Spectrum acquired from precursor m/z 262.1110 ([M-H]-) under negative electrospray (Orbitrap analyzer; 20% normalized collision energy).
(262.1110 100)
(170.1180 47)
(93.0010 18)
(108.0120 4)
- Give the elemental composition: C11H21NO4S
- Assigned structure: CCS(=O)(=O)NC(CC1CCCCC1)C(=O)O
